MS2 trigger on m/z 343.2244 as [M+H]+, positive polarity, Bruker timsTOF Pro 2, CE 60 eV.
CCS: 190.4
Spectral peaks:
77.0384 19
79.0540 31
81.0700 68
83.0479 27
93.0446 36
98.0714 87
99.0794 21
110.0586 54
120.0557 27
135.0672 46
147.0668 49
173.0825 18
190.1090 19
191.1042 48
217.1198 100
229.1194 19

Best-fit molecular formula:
C18H26N6O
Top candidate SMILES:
C1CCC2(CC1)CC(Nc1cc(-n3nc(C)cc3N)ncn1)CCO2
